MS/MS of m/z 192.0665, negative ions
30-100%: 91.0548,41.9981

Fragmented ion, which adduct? [M-H]-
Determine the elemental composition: C10H11NO3
Fragment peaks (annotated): 91.0548 C7H7-; 41.9981 CNO-
In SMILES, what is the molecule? Cc1ccccc1C(=O)NCC(=O)O
Putative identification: 2-Methylhippuric acid
MS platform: Orbitrap ID-X
Collision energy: 60% (normalized)
